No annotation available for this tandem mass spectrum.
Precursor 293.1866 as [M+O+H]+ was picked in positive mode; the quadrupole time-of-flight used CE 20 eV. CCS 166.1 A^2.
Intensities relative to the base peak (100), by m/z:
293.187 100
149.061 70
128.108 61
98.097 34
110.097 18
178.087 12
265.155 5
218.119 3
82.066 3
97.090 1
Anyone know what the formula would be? C16H24N2O2
What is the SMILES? CCN1CCC(CNCc2cccc3c2OCCO3)C1
Name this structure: [(2,3-dihydro-1,4-benzodioxin-5-yl)methyl][(1-ethylpyrrolidin-3-yl)methyl]amine
